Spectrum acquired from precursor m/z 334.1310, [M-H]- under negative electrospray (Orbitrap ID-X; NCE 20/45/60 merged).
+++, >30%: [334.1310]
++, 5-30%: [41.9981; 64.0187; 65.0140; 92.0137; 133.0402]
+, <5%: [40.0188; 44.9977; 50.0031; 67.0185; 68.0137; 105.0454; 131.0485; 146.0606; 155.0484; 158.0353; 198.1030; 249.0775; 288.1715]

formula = C18H17N5O2
rdbe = 13
groups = amide, benzene ring, furan, pyrazole
smiles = CC(C)n1ncc2ccc(NC(=O)c3cc(-c4ccco4)[nH]n3)cc21
name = 5-(furan-2-yl)-N-[1-(propan-2-yl)-1H-indazol-6-yl]-1H-pyrazole-3-carboxamide
